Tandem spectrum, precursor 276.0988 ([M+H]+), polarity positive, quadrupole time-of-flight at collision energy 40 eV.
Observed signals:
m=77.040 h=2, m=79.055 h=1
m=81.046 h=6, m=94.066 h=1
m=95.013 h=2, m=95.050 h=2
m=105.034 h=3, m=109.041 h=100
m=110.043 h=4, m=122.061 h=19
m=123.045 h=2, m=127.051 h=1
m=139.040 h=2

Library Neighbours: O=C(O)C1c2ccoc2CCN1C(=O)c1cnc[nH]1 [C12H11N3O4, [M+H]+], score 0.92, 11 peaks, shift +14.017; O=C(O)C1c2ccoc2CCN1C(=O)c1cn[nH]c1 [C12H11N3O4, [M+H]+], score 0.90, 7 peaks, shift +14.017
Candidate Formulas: C13H13N3O4 (+3.3 ppm), C9H17F3NO3P (+6.2 ppm), C8H14ClN7O2 (+6.4 ppm), C14H14FN3S (+8.3 ppm); 29 CHNOPSFCl formulas within 10 ppm
Formula: C13H13N3O4
Fragments: 122.061 C7H8NO+, 109.041 C5H5N2O+, 81.046 C4H5N2+
Smiles: Cc1ncc(C(=O)N2CCc3occc3C2C(=O)O)[nH]1
